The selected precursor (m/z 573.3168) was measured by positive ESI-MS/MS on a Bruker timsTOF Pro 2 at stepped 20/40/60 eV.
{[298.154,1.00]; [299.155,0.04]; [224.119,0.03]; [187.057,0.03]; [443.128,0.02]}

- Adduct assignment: [2M+Na]+
- Uncharged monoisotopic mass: 275.1634
- Proposed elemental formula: C15H21N3O2
- Suggested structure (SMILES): Cc1cc(C)c(CC(=O)N2CC3CCC3(N)C2)c(=O)[nH]1
